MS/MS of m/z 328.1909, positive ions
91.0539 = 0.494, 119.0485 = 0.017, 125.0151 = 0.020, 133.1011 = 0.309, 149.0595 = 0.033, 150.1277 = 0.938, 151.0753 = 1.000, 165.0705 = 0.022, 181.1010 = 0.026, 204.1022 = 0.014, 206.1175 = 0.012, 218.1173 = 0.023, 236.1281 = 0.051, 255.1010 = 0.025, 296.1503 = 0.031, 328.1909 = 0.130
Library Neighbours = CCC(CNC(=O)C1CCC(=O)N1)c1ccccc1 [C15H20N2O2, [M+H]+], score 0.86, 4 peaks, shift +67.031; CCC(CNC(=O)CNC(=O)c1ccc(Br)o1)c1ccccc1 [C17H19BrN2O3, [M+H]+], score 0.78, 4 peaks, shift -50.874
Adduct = [M+H]+
Candidate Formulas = C12H27ClFN5O2 (-0.3 ppm), C20H25NO3 (+0.5 ppm), C13H31ClN3O2P (-1.9 ppm), C12H29N3O5S (+2.5 ppm), C15H26ClN5O (+3.2 ppm); 14 CHNOPSFCl formulas within 5 ppm
Formula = C20H25NO3
Fragments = 151.0753 C9H11O2+, 150.1277 C10H16N+, 91.0539 C7H7+
Smiles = COc1ccc(CC(=O)NCCCCc2ccccc2)cc1OC
Instrument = Orbitrap ID-X
Collision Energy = 30% (normalized)
